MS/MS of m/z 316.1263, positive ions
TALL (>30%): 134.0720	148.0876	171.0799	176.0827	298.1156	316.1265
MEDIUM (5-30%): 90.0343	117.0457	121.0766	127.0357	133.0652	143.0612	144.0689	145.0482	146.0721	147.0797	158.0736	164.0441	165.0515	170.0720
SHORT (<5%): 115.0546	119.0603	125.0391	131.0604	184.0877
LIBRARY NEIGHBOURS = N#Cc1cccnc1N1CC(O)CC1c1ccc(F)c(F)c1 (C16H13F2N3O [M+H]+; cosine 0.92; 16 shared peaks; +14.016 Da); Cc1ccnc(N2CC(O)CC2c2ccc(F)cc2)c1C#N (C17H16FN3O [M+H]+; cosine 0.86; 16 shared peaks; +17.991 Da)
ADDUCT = [M+H]+
CANDIDATE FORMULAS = C19H19ClFN (+0.1 ppm), C17H15F2N3O (+2.2 ppm), C7H16F3N9S (-3.6 ppm), C11H17F4N3O3 (-5.0 ppm), C14H19F2N3OS (-8.5 ppm); 42 CHNOPSFCl formulas within 10 ppm
FORMULA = C17H15F2N3O
FRAGMENTS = 298.1156 C17H14F2N3+, 176.0827 C9H10N3O+, 165.0515 C10H7F2+, 164.0441 C10H6F2+, 147.0797 C10H11O+, 133.0652 C9H9O+, 127.0357 C7H5F2+, 90.0343 C6H4N+
GROUPS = alcohol; nitrile; benzene ring; pyridine; pyrrolidine; aryl fluoride
SMILES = N1(c2nccc(C)c2C#N)CC(O)CC1c1ccc(F)c(F)c1
INSTRUMENT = Bruker timsTOF Pro 2
COLLISION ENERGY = 20/40/60 eV combined
CCS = 170.9
